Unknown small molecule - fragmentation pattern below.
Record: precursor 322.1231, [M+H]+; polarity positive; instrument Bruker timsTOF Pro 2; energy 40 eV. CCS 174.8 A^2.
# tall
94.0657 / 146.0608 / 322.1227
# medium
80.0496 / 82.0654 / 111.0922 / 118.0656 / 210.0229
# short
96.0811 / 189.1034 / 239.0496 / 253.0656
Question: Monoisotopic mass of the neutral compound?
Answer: 321.1147
Question: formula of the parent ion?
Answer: C15H20N3O3S+
Question: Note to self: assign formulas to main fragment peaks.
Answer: 146.0608 C9H8NO+; 94.0657 C6H8N+; 82.0654 C5H8N+
Question: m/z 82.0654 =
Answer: C5H8N+
Question: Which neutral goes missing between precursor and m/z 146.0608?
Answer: C6H12N2O2S
Question: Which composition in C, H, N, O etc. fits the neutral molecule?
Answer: C15H19N3O3S
Question: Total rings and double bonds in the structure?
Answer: 8
Question: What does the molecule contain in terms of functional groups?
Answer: lactam; secondary amine; sulfonamide; benzene ring; pyrrolidine
Question: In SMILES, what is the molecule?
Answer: C12CNCC1CN(S(=O)(=O)c1ccc3c(c1)C(=O)NCC3)C2
